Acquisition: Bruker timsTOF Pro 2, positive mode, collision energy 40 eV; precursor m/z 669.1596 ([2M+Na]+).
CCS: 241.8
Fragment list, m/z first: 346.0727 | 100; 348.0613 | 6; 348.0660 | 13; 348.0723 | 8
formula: C15H15ClFN3O2
